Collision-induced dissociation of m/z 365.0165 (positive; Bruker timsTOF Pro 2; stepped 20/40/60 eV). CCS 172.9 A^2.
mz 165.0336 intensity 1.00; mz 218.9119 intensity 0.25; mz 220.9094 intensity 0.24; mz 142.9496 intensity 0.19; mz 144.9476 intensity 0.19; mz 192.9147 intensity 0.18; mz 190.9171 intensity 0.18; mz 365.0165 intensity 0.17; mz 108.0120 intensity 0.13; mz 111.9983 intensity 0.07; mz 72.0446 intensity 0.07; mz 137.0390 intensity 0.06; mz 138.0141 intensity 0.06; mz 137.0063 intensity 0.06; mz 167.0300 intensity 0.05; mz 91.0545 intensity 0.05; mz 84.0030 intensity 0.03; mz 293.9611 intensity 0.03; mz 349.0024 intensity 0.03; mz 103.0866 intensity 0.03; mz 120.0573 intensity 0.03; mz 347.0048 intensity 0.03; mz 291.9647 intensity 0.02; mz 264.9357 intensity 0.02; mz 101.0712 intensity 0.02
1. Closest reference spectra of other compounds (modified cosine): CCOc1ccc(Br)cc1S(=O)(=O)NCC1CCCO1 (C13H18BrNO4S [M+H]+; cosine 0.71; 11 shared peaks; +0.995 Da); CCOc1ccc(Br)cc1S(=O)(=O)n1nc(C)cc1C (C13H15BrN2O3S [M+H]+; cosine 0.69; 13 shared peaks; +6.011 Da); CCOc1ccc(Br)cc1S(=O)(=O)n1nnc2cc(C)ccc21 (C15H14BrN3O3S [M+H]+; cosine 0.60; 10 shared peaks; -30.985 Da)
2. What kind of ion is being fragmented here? [M+H]+
3. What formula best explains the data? C12H17BrN2O4S
4. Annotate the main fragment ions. 218.9119 C6H4BrO2S+; 190.9171 C5H4BrOS+; 142.9496 C5H4Br+
5. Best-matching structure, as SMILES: S(=O)(=O)(NCC(=O)N(C)C)c1cc(Br)ccc1OCC
